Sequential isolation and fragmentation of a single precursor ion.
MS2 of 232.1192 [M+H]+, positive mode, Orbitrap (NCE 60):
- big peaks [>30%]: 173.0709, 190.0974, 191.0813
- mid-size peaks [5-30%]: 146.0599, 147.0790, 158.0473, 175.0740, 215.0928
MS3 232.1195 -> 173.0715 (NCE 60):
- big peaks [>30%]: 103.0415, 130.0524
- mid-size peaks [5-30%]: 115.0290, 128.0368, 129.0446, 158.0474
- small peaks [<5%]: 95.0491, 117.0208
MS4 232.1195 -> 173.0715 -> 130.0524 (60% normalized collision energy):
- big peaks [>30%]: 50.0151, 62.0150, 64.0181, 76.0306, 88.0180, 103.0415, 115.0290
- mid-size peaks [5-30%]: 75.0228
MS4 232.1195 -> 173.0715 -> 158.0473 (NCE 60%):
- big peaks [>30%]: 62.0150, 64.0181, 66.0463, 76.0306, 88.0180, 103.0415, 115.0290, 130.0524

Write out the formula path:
C11H14N5O+ -(CH5N3)-> C10H9N2O+ -(C2H3O)-> C8H6N2+
C11H14N5O+ -(CH5N3)-> C10H9N2O+ -(CH3)-> C9H6N2O+
{"formula": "C11H13N5O", "class": "Organoheterocyclic compounds > Diazanaphthalenes > Benzodiazines", "smiles": "COc1ccc2c(C)nc(N=C(N)N)nc2c1", "name": "MPO-IN-28"}
